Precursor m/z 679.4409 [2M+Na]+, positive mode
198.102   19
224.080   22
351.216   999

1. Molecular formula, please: C19H28N4O
2. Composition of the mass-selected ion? C38H56N8NaO2+
3. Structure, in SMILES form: CCC1CCC(NC(=O)NCCc2nn(C)c3ccccc23)CC1
4. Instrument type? Bruker timsTOF Pro 2
5. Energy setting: 60 eV
6. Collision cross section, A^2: 269.2
